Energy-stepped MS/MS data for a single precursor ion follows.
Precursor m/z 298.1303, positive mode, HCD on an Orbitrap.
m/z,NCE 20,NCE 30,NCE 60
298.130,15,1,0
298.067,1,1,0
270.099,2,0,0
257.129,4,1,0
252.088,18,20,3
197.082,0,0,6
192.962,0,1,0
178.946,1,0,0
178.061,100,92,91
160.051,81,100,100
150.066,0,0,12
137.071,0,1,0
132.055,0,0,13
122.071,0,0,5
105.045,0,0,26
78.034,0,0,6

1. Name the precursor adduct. [M+H]+
2. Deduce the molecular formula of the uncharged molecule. C15H15N5O2
3. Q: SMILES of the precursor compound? CCOc1ncccc1NC(=O)c1cnn2ccc(C)nc12
